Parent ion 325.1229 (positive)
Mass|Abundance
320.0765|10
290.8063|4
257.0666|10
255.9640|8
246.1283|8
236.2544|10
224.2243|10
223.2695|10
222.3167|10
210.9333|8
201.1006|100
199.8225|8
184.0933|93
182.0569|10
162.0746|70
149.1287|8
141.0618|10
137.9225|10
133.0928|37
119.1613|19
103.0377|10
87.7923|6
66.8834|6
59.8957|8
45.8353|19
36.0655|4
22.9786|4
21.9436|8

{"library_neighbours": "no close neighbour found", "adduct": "[M+H]+", "formula": "C15H20N2O4S", "name": "N-[3-(1,1-dioxo-1lambda6,2-thiazolidin-2-yl)-4-methylphenyl]-1-methoxycyclopropane-1-carboxamide", "smiles": "COC1(C(=O)Nc2ccc(C)c(N3CCCS3(=O)=O)c2)CC1", "instrument": "Bruker timsTOF Pro 2", "collision_energy": "40 eV", "ccs": "188.8"}
